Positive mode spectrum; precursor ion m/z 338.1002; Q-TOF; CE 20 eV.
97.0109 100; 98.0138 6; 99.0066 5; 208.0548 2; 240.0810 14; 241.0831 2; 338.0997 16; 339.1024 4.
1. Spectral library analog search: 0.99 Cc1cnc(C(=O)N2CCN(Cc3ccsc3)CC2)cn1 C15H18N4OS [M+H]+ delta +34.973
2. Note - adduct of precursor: [M+H]+
3. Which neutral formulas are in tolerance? C9H17Cl2N9O (-1.2 ppm), C15H19N3O2S2 (+3.1 ppm), C12H23ClF3NS2 (+5.0 ppm); 82 CHNOPSFCl formulas within 10 ppm
4. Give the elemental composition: C15H19N3O2S2
5. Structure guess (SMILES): COCc1nc(C(=O)N2CCN(Cc3cccs3)CC2)cs1
